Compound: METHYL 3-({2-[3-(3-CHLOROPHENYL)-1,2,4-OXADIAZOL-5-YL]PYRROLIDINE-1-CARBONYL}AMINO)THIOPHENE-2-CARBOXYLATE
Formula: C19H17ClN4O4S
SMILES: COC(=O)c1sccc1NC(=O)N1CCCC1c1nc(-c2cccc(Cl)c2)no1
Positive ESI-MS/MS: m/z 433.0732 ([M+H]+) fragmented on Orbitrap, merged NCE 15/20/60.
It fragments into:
179.0005 (100) C8H4ClN2O+
248.0585 (67) C12H11ClN3O+
70.0648 (53) C4H8N+
151.9797 (41) C6H2NO2S+
250.0740 (34) C12H13ClN3O+
401.0471 (15) C18H14ClN4O3S+
433.0734 (11) C19H18ClN4O4S+
276.0536 (11) C13H11ClN3O2+
184.0061 (10) C7H6NO3S+
139.0054 (7)
129.0097 (7)
355.1067 (4)
253.0642 (4) C11H13N2O3S+
151.0054 (3) C7H4ClN2+
